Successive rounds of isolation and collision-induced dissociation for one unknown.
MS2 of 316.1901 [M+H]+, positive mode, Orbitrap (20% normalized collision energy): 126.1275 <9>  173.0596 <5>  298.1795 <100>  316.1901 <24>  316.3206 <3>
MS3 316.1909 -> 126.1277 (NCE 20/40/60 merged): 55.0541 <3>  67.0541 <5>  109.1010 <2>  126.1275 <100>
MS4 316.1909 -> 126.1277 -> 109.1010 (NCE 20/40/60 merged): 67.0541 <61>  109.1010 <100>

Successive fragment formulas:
C19H26NO3+ -(C11H10O3)-> C8H16N+ -(H3N)-> C8H13+
Q: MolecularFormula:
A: C19H25NO3
Q: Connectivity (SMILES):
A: C1C2CCCCC2CN1C(=O)CC(Cc1ccccc1)C(=O)O
Q: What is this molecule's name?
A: Mitiglinide
